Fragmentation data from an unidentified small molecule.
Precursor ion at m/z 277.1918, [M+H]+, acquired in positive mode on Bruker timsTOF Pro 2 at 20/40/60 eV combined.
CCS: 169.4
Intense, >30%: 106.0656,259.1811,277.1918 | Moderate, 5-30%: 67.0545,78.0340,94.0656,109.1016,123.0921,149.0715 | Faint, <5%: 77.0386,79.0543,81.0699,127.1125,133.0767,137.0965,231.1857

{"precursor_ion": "C16H25N2O2+", "fragments": "259.1811 C16H23N2O+, 109.1016 C8H13+, 106.0656 C7H8N+", "formula": "C16H24N2O2", "rdbe": "6", "groups": "amide; alcohol; pyridine", "name": "1-hydroxy-3,3-dimethyl-N-[2-(pyridin-2-yl)ethyl]cyclohexane-1-carboxamide", "smiles": "c1ccnc(CCNC(=O)C2(O)CCCC(C)(C)C2)c1"}
